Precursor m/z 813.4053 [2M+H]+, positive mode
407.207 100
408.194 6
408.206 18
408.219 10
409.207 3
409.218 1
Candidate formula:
C21H25F3N4O
MS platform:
Bruker timsTOF Pro 2
Collision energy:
40 eV
Collision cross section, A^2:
262.8
